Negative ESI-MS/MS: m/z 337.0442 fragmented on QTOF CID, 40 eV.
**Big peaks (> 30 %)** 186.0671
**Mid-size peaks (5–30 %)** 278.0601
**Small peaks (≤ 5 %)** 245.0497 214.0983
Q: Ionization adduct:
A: [M-H]-
Q: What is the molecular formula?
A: C13H14N4O3S2
Q: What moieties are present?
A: amide, aniline nitrogen, sulfonamide, benzene ring
Q: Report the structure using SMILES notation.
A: Cc1cc(N2CCCS2(=O)=O)ccc1C(=O)Nc1nncs1
Q: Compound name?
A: 4-(1,1-dioxo-1lambda6,2-thiazolidin-2-yl)-2-methyl-N-(1,3,4-thiadiazol-2-yl)benzamide
